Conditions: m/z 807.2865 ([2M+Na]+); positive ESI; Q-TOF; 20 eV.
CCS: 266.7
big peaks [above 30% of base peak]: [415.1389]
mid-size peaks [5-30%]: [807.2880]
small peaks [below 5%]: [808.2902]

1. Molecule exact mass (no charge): 392.1485
2. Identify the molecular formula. C21H20N4O4
